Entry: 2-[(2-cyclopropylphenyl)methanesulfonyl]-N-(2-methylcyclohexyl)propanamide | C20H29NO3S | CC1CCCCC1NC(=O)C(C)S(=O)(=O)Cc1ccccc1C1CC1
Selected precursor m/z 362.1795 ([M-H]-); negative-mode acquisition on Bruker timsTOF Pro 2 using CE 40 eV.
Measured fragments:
mz = [63.9620, 73.9829, 93.0013, 213.0835, 231.0926]
rel = [0.374, 0.027, 1.000, 0.088, 0.096]
